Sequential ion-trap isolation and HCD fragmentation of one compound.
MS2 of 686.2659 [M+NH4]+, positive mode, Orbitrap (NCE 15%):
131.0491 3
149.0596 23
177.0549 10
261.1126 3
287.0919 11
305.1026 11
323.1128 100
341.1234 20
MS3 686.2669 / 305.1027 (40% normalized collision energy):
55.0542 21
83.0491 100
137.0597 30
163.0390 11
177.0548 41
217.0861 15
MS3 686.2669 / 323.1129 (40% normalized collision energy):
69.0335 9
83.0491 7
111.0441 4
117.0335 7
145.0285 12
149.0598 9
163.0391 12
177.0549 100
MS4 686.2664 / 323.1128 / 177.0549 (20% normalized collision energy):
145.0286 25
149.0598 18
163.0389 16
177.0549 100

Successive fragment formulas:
C31H44NO16+, minus C15H27NO10 gives C16H17O6+
C31H44NO16+, minus C15H25NO9 gives C16H19O7+, minus C6H10O4 gives C10H9O3+
Q: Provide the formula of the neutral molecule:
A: C31H40O16
Q: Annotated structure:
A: COc1ccc(C=CC(=O)OC2C(C)OC(OC3C=C(CO)C4C(OC5OC(CO)C(O)C(O)C5O)OC=CC34)C(O)C2O)cc1O
Q: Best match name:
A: Scropheanoside I
